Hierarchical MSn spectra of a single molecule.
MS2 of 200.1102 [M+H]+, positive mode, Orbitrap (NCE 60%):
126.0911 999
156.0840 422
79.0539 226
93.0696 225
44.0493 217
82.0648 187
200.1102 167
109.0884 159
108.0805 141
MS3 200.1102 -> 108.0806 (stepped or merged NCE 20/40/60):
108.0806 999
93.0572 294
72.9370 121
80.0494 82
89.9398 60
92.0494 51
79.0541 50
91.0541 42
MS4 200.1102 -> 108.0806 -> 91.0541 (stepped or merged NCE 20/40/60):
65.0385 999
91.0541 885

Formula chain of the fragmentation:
C10H18NOS+ -(C3H8OS)-> C7H10N+ -(H3N)-> C7H7+
{"formula": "C10H17NOS", "class": "Azaspirodecane derivatives", "name": "Cevimeline", "smiles": "C12(CSC(C)O1)CN1CCC2CC1"}
